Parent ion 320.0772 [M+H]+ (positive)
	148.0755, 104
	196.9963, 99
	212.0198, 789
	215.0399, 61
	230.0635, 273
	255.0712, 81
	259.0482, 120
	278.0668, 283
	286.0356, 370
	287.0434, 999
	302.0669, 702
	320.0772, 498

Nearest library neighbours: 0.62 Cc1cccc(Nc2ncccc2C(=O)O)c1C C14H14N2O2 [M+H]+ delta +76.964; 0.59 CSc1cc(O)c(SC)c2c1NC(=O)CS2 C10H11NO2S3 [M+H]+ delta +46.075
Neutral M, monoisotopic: 319.0701
Candidate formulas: C16H17NO2S2 (-0.5 ppm), C14H11F2N5S (-1.3 ppm), C15H17Cl2F2N (-2.2 ppm); 34 CHNOPSFCl formulas within 5 ppm
What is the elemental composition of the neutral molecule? C16H17NO2S2
MS2 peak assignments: 302.0669 C16H16NOS2+; 287.0434 C15H13NOS2+; 286.0356 C15H12NOS2+; 278.0668 C14H16NOS2+; 259.0482 C14H13NS2+; 230.0635 C13H12NOS+; 212.0198 C9H10NOS2+; 196.9963 C8H7NOS2+
Unsaturation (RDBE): 9
Report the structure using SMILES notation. COc1ccc(-n2c(C)cc(SC)c(C(C)=O)c2=S)cc1
Compound: 1-[1-(4-methoxyphenyl)-6-methyl-4-(methylsulfanyl)-2-thioxo-1,2-dihydro-3-pyridinyl]ethanone
MS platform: Orbitrap ID-X
CE: NCE 45%
